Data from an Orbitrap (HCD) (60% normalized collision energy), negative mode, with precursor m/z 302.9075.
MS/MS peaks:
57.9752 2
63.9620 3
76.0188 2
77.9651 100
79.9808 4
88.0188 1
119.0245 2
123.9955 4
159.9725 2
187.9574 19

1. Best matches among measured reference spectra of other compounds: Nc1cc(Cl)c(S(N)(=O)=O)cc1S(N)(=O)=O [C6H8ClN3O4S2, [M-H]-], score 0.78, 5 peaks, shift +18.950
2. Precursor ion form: [M-H]-
3. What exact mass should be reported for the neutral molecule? 303.9146
4. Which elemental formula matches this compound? C6H6Cl2N2O4S2
5. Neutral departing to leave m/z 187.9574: ClH2NO2S
6. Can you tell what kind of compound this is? Benzenoids > Benzene and substituted derivatives > Benzenesulfonamides
7. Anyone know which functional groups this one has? sulfonamide; benzene ring; aryl chloride
8. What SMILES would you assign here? NS(=O)(=O)c1cc(Cl)c(Cl)c(S(N)(=O)=O)c1
9. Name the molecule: dichlorphenamide
